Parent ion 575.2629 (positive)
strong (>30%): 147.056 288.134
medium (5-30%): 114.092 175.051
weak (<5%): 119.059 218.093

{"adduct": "[2M+H]+", "formula": "C15H17N3O3", "fragments": "288.134 C15H18N3O3+; 175.051 C9H7N2O2+; 147.056 C8H7N2O+; 114.092 C6H12NO+", "smiles": "O=C(Cn1c(=O)[nH]c2ccccc21)N1CCOCC12CC2", "instrument": "Bruker timsTOF Pro 2", "collision_energy": "stepped 20/40/60 eV", "ccs": "234.7"}
